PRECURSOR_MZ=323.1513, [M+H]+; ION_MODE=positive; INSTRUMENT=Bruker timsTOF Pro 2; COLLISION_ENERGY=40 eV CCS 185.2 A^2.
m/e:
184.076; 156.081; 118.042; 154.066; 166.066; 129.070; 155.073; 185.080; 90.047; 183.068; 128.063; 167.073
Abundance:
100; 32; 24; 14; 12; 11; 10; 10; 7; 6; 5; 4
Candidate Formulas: C13H21F3N4S (+0.4 ppm), C10H22F4N4OS (-3.2 ppm), C18H18N4O2 (+3.3 ppm), C14H23FO7 (+3.9 ppm), C9H21F3N4O5 (-7.4 ppm); 37 CHNOPSFCl formulas within 10 ppm
Formula: C18H18N4O2
Smiles: Cc1cc(=O)[nH]c(CNC(=O)c2ccc(Cn3cccc3)cc2)n1
